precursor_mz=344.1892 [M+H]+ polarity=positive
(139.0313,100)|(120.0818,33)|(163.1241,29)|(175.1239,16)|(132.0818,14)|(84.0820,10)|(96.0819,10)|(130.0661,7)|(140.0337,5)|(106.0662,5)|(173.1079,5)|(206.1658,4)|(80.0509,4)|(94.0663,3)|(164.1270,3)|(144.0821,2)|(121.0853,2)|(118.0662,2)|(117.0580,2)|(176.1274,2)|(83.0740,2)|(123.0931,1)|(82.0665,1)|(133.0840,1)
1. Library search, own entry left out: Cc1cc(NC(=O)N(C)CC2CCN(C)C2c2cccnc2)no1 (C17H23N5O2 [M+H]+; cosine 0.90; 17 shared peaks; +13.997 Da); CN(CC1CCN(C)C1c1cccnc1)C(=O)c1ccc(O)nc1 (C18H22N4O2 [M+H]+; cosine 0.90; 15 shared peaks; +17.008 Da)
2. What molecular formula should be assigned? C18H22FN5O
3. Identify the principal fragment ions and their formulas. 139.0313 C6H4FN2O+, 96.0819 C6H10N+, 84.0820 C5H10N+
4. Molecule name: 1-(3-fluoropyridin-4-yl)-3-methyl-3-{[(2R,3S)-1-methyl-2-(pyridin-3-yl)pyrrolidin-3-yl]methyl}urea
5. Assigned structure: CN(CC1CCN(C)C1c1cccnc1)C(=O)Nc1ccncc1F
6. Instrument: Bruker timsTOF Pro 2
7. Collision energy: 40 eV
8. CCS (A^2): 183.3
